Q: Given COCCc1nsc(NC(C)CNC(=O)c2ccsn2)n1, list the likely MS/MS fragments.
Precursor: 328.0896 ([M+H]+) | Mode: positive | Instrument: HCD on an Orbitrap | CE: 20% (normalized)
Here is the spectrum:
> 30 %: 169.0429; 310.0791; 328.0895. 5–30 %: 160.0538. ≤ 5 %: 111.9855; 129.9957; 151.0324; 200.0851; 271.0320; 296.0637.
